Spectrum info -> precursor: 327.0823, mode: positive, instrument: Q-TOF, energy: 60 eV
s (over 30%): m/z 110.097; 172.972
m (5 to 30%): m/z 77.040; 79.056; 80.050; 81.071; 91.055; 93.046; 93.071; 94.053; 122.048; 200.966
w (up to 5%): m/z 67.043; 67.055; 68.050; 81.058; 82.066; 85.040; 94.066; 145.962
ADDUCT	[M+H]+
FORMULA	C13H19BrN4O
SMILES	Cn1ncc(Br)c1CC(=O)N1CC(N)C2(CCC2)C1
